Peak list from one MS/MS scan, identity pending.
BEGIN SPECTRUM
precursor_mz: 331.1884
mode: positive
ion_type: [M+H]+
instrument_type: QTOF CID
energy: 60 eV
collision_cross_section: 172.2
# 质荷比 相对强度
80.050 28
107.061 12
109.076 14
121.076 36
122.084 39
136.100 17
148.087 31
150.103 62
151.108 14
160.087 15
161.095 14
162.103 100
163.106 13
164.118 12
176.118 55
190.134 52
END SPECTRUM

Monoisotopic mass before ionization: 330.1804
Main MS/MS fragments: 190.134 C11H16N3+, 176.118 C10H14N3+, 162.103 C9H12N3+, 150.103 C8H12N3+, 148.087 C8H10N3+, 122.084 C7H10N2+, 121.076 C7H9N2+, 80.050 C5H6N+
Anyone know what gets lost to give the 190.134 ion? C5H7N3O2
Formula: C16H22N6O2
Annotation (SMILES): Cc1nc(C)c(C)c(N2CCCC(n3cc(C(=O)OC)nn3)C2)n1
